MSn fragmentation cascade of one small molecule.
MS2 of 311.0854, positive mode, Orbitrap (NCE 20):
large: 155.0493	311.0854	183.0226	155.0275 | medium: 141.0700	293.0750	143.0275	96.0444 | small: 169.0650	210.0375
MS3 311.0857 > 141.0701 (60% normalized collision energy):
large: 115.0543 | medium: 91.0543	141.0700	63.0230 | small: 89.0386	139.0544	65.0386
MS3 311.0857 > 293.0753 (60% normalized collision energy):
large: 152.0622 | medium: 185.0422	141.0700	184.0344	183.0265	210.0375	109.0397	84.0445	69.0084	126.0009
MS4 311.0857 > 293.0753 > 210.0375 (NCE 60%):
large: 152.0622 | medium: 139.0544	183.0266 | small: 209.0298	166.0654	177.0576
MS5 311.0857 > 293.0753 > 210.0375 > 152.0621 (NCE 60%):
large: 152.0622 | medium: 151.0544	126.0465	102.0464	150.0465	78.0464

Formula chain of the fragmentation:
C17H15N2O2S+ -(C6H6N2O2S)-> C11H9+
C17H15N2O2S+ -(H2O)-> C17H13N2OS+
Q: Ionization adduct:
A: [M+H]+
Q: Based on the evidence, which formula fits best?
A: C17H14N2O2S
Q: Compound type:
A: Benzenoids / Naphthalenes
Q: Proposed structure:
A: Cc1cc(=O)nc(SCC(=O)c2cccc3ccccc23)[nH]1
